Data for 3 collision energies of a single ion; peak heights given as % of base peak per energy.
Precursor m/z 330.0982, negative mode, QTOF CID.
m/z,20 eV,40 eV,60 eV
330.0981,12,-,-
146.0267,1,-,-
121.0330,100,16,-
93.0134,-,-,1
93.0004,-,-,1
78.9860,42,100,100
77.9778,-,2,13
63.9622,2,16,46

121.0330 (C4H9O2S-) rules the low-energy spectrum, and 78.9860 (CH3O2S-) rules the high-energy one.
{"adduct": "[M-H]-", "fragments": "121.0330 C4H9O2S-, 78.9860 CH3O2S-, 77.9778 CH2O2S-, 63.9622 O2S-", "formula": "C15H19F2NO3S", "smiles": "CCCS(=O)(=O)CC(=O)NC(c1cc(F)ccc1F)C1CC1", "name": "N-[cyclopropyl(2,5-difluorophenyl)methyl]-2-(propane-1-sulfonyl)acetamide"}
